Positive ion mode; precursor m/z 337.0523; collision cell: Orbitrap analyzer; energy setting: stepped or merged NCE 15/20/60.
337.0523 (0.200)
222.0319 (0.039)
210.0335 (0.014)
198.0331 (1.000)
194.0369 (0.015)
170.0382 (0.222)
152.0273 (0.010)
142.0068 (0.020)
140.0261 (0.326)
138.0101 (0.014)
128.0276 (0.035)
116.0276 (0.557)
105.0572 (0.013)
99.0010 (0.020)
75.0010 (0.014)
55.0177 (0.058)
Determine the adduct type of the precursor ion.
[M+H]+
Formulas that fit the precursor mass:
C14H13ClN4O2S (+0.7 ppm), C14H12F4O3S (+2.1 ppm), C9H21O7PS2 (-4.8 ppm); 60 CHNOPSFCl formulas within 5 ppm
Formula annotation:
C14H13ClN4O2S
What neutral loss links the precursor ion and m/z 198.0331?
C7H6ClN
Substructures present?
amide; lactam; benzene ring; aryl chloride
Predicted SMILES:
Cc1nnc(NC(=O)C2CC(=O)N(c3ccc(Cl)cc3)C2)s1
Identity:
1-(4-chlorophenyl)-N-(5-methyl-1,3,4-thiadiazol-2-yl)-5-oxo-3-pyrrolidinecarboxamide
